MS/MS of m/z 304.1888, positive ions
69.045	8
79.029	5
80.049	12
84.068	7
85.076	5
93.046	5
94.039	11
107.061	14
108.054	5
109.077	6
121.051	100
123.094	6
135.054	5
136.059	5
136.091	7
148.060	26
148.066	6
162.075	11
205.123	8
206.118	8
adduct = [M+H]+
neutral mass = 303.1808
formula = C14H21N7O
smiles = CC(C)(C)NC(=O)N1CCN(c2ccc3nncn3n2)CC1
instrument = Bruker timsTOF Pro 2
collision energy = 60 eV
ccs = 171.5
